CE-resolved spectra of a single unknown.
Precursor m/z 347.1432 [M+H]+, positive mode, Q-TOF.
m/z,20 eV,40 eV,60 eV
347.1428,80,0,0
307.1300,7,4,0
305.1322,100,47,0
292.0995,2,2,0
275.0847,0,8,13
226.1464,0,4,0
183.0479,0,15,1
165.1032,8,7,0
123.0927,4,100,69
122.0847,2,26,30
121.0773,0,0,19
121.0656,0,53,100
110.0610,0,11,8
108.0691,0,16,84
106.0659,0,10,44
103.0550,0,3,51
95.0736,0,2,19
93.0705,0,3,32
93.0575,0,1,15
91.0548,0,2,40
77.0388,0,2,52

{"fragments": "305.1322 C16H21N2O2S+, 183.0479 C9H11O2S+, 123.0927 C7H11N2+, 122.0847 C7H10N2+, 121.0773 C7H9N2+, 106.0659 C7H8N+, 103.0550 C8H7+, 93.0575 C6H7N+", "formula": "C18H22N2O3S", "smiles": "CC(=O)N(C)c1cccc(NC(C)c2ccc(S(C)(=O)=O)cc2)c1"}
